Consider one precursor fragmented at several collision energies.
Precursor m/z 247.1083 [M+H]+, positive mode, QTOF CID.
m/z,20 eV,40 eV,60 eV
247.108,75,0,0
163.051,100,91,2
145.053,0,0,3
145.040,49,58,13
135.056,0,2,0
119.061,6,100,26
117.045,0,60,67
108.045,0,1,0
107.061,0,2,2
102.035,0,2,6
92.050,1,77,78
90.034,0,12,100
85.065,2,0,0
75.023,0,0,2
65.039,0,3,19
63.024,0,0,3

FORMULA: C13H14N2O3
SMILES: O=C(OCC1CCCO1)c1cccc2[nH]ncc12
